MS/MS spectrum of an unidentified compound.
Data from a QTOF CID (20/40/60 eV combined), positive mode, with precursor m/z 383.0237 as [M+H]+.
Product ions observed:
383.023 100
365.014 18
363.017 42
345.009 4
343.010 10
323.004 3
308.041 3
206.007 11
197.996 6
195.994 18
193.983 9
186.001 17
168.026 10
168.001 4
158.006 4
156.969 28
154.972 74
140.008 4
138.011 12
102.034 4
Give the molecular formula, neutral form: C17H10ClF3N2OS
Proper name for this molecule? 2-(2-chlorophenyl)-N-[2-(trifluoromethyl)phenyl]-1,3-thiazole-5-carboxamide
Write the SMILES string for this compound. O=C(Nc1ccccc1C(F)(F)F)c1cnc(-c2ccccc2Cl)s1
